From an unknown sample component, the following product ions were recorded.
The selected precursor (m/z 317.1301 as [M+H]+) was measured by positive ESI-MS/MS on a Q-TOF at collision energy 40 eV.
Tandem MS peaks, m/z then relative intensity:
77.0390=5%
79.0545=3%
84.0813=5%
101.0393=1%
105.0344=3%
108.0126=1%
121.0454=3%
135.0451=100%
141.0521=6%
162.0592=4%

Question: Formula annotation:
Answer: C17H17FN2O3
Question: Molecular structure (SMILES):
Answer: CN(Cc1ccc2c(c1)OCO2)C(C(N)=O)c1ccc(F)cc1
